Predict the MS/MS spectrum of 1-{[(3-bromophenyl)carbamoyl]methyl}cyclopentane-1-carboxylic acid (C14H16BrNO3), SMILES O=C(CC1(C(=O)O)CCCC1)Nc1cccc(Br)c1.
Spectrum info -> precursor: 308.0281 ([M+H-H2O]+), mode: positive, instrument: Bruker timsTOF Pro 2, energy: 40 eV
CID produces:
81.070 = 7% (C6H9+)
83.086 = 15% (C6H11+)
91.042 = 10% (C6H5N+)
93.058 = 8% (C6H7N+)
119.036 = 5% (C7H5NO+)
154.950 = 55% (C6H4Br+)
159.069 = 5% (C10H9NO+)
169.960 = 100% (C6H5BrN+)
171.975 = 9% (C6H7BrN+)
181.960 = 13% (C7H5BrN+)
197.956 = 62% (C7H5BrNO+)
238.023 = 22% (C11H13BrN+)
